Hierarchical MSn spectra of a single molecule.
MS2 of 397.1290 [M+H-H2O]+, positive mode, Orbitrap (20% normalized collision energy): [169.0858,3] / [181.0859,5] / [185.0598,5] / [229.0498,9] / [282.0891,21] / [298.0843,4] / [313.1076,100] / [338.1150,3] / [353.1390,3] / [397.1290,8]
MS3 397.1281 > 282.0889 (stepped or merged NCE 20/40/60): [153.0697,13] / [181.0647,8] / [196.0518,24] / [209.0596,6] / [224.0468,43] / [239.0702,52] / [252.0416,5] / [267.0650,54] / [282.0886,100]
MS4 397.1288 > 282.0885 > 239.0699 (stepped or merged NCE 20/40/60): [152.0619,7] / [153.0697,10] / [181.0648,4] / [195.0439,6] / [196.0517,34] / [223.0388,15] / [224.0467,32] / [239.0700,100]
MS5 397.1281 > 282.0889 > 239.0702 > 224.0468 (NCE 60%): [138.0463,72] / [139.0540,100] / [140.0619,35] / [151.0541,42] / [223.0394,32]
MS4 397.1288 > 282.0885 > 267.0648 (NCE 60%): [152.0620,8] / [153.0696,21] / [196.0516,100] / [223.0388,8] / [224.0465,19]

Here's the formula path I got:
C22H21O7+ -(C5H7O3)-> C17H14O4+ -(C2H3O)-> C15H11O3+ -(CH3)-> C14H8O3+
C22H21O7+ -(C5H7O3)-> C17H14O4+ -(CH3)-> C16H11O4+
Question: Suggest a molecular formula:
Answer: C22H22O8
Question: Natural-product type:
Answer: Shikimates and Phenylpropanoids > Lignans > Arylnaphthalene and aryltetralin lignans
Question: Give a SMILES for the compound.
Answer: COc1cc(C2c3cc4c(cc3C(O)C3COC(=O)C23)OCO4)cc(OC)c1OC
Question: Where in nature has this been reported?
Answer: Sinopodophyllum hexandrum, Podophyllum peltatum, Dysosma pleiantha, among others
